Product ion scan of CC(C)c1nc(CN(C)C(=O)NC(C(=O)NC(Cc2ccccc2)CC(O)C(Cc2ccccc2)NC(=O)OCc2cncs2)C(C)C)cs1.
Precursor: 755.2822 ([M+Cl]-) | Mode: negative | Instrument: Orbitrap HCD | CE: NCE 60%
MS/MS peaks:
tall (> 30 %): 141.066. medium (5–30 %): 98.011,169.080 [C8H13N2S-].
